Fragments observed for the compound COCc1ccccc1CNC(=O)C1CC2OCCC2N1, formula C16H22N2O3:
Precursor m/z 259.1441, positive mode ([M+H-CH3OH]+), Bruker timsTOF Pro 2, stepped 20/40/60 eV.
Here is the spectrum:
112.077/100 = C6H10NO+
94.066/79 = C6H8N+
259.145/60 = C15H19N2O2+
120.082/45 = C8H10N+
77.039/17 = C6H5+
91.055/16 = C7H7+
93.070/13 = C7H9+
CCS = 154.1
